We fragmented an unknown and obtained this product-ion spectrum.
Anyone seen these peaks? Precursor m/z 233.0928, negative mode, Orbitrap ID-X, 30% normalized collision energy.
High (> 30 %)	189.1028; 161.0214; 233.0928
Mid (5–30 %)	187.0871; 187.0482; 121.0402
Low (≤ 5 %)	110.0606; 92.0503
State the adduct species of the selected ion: [M-H]-. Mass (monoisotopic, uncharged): 234.1004. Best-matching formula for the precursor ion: C12H13N2O3-. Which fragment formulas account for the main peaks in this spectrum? 189.1028 C11H13N2O-; 187.0871 C11H11N2O-; 121.0402 C6H5N2O-. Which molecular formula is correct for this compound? C12H14N2O3. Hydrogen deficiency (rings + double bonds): 7. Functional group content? carboxylic acid; amide; pyridine; piperidine. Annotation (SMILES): O=C(O)C1CCN(C(=O)c2cccnc2)CC1.
